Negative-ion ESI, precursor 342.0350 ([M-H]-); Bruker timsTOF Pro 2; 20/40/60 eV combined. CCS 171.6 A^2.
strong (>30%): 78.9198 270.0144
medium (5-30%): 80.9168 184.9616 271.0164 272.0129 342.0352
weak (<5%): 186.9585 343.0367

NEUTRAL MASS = 343.0419
FORMULA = C14H18BrNO4
PRECURSOR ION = C14H17BrNO4-
FRAGMENTS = 270.0144 C11H13BrNO2-; 184.9616 C7H6BrO-; 78.9198 Br-
SMILES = COc1cc(C(=O)N(CCC(=O)O)C(C)C)ccc1Br
